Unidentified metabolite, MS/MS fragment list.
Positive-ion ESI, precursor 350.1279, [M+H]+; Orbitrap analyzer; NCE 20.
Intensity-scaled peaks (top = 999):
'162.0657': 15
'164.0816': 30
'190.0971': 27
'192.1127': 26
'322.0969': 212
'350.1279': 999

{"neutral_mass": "349.1209", "precursor_ion": "C15H20N5O3S+", "fragments": "322.0969 C13H16N5O3S+", "formula": "C15H19N5O3S", "name": "N-[1-(3-ETHOXYPYRAZIN-2-YL)PYRROLIDIN-3-YL]PYRIDINE-3-SULFONAMIDE", "smiles": "CCOc1nccnc1N1CCC(NS(=O)(=O)c2cccnc2)C1"}
